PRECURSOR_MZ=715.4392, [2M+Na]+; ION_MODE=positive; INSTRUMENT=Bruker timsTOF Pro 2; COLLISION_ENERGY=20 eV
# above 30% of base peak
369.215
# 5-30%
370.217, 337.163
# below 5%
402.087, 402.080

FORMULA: C20H30N2O3
